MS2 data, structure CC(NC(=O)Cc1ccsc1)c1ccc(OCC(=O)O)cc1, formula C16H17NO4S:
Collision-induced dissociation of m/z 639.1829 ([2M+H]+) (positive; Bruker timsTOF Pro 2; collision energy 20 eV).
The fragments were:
+++, 30-100%: m/z 320.0959 [C16H18NO4S+] 179.0709 [C10H11O3+]
++, 5-30%: m/z 168.0483 [C8H10NOS+]
+, 0-5%: m/z 142.0333 [C6H8NOS+] 168.0614
